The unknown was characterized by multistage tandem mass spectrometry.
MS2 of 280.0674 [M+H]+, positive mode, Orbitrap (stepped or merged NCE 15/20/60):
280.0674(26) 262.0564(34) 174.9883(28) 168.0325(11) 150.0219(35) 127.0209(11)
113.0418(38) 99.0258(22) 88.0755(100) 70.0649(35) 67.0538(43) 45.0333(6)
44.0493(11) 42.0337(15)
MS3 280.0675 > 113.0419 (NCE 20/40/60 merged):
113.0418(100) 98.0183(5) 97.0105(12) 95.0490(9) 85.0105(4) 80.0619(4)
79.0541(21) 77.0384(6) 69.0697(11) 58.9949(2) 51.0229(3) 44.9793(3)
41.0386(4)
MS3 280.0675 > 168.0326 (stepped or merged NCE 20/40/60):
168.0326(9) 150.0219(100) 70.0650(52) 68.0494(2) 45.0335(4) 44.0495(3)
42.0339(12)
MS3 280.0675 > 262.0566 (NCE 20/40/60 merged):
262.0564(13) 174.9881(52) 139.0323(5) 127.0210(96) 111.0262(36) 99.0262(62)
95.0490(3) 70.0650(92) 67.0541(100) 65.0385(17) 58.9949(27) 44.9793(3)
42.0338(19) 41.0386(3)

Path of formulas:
C10H18NO4S2+ -(C4H9NO4S)-> C6H9S+
C10H18NO4S2+ -(C6H8S)-> C4H10NO4S+
C10H18NO4S2+ -(H2O)-> C10H16NO3S2+
Composition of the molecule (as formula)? C10H17NO4S2. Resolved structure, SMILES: Cc1cc(S(=O)(=O)N(CCO)CCO)sc1C.
